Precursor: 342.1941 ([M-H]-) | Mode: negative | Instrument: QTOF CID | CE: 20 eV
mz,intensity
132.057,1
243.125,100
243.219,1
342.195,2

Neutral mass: 343.2008
Which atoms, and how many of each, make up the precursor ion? C18H24N5O2-
Peak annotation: 243.125 C13H15N4O-
What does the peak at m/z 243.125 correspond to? C13H15N4O-
The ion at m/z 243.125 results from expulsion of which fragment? C5H9NO
Formula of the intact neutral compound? C18H25N5O2
Q: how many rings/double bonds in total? 9
Functional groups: amide, urea, benzene ring, piperidine, imidazole
Suggested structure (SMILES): CC(C)CNC(=O)N1CCCC(C(=O)Nc2cccc3[nH]cnc23)C1
